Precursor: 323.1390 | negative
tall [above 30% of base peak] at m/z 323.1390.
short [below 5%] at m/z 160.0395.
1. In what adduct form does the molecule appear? [M-H]-
2. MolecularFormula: C19H20N2O3
3. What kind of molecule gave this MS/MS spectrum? Organoheterocyclic compounds > Indoles and derivatives > Indolecarboxylic acids and derivatives
4. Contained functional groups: ester, ketone, tertiary amine, benzene ring, indole, piperidine
5. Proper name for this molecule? dolasetron
6. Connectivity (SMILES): C1C(=O)C2CC3CC(OC(=O)c4c[nH]c5ccccc45)CC(C2)N13
7. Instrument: Orbitrap ID-X
8. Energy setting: NCE 20
